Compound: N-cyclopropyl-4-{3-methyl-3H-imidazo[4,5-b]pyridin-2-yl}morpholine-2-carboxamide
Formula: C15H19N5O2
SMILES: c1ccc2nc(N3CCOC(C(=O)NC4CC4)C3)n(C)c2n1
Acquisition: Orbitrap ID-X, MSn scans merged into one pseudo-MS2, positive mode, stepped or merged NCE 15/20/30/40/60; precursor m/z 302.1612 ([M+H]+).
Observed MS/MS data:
120.0555  3 [C6H6N3+] / 134.0712  6 [C7H8N3+] / 148.0869  2 / 161.0821  24 [C8H9N4+] / 175.0979  30 [C9H11N4+] / 189.0770  31 [C9H9N4O+] / 217.1085  31 [C11H13N4O+] / 224.1263  2 / 245.1033  21 [C12H13N4O2+] / 302.1611  100 [C15H20N5O2+]
